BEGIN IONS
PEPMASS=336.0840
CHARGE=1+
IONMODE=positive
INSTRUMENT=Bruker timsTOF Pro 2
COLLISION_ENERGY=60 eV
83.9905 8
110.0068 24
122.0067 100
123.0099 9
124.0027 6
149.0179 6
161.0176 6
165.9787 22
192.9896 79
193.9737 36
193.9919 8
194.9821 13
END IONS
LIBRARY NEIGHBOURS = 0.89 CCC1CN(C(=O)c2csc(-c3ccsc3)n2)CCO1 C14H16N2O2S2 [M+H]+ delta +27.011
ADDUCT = [M+H]+
CANDIDATE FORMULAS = C11H20ClF2NO4S (-0.7 ppm), C15H17N3O2S2 (+1.5 ppm), C11H18Cl2F3N3O (-3.5 ppm), C20H14FNOS (-3.8 ppm), C11H23ClFNO3S2 (-7.4 ppm); 86 CHNOPSFCl formulas within 10 ppm
FORMULA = C15H17N3O2S2
PRECURSOR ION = C15H18N3O2S2+
FRAGMENTS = 194.9821 C8H5NOS2+; 193.9737 C8H4NOS2+; 192.9896 C8H5N2S2+; 165.9787 C7H4NS2+; 161.0176 C8H5N2S+; 83.9905 C3H2NS+
SMILES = CC(C)C1C(=O)NCCN1C(=O)c1csc(-c2cccs2)n1
